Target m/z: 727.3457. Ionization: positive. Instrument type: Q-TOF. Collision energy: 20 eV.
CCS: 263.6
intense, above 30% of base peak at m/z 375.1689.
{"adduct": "[2M+Na]+", "formula": "C21H24N2O3", "rdbe": "11"}
